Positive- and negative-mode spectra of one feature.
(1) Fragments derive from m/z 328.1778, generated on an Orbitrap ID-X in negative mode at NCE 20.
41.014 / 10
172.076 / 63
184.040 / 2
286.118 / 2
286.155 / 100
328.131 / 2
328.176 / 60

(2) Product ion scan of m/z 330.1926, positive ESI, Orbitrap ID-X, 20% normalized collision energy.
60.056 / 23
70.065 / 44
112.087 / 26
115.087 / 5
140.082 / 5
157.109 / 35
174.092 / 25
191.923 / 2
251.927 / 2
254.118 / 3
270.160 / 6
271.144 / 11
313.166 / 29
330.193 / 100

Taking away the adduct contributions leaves 329.1851 from 328.1778 as [M-H]-, 329.1853 from 330.1926 as [M+H]+.
Q: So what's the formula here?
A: C17H23N5O2
Q: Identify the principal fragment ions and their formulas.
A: from the [M-H]- precursor, 172.076 C11H10NO-, 41.014 CHN2-
Q: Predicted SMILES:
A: COc1cc(NC(=O)C(N)CCCN=C(N)N)cc2ccccc12
Q: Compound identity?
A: H-Arg-4MbetaNA
